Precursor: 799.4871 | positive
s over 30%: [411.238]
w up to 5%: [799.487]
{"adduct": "[2M+Na]+", "neutral_mass": "388.2474", "formula": "C21H32N4O3", "instrument": "Bruker timsTOF Pro 2", "collision_energy": "20 eV", "ccs": "278.4"}
